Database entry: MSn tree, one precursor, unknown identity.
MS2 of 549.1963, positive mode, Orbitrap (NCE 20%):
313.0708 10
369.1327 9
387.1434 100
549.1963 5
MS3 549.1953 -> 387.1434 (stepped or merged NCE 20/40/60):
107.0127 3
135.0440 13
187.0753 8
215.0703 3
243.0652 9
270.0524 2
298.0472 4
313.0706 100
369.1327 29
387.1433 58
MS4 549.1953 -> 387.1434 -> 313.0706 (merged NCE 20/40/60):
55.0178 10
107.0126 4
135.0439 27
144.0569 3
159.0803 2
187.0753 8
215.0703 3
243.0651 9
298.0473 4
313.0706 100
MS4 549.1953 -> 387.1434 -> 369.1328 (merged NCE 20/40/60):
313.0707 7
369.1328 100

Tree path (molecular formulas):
C27H33O12+ -(C6H10O5)-> C21H23O7+ -(C4H10O)-> C17H13O6+
C27H33O12+ -(C6H10O5)-> C21H23O7+ -(H2O)-> C21H21O6+
{"adduct": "[M+H]+", "formula": "C27H32O12", "class": "Phenylpropanoids and polyketides / Flavonoids", "smiles": "COc1ccc(-c2oc3c(CCC(C)(C)O)c(OC4OC(CO)C(O)C(O)C4O)cc(O)c3c(=O)c2O)cc1", "name": "Maohuoside A"}
